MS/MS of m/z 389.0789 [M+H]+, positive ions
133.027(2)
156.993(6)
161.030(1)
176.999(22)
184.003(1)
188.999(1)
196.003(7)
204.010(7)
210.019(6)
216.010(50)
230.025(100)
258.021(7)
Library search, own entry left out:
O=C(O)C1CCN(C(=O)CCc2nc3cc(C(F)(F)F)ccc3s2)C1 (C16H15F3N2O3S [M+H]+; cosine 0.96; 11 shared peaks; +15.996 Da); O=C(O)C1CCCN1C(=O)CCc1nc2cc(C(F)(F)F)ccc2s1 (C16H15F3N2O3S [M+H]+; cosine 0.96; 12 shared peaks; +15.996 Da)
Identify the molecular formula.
C16H15F3N2O4S
What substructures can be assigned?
carboxylic acid, amide, benzene ring, morpholine, thiazole, trifluoromethyl
Candidate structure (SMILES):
O=C(O)C1CN(C(=O)CCc2nc3cc(C(F)(F)F)ccc3s2)CCO1
Which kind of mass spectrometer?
Bruker timsTOF Pro 2
Energy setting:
60 eV
CCS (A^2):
183.6
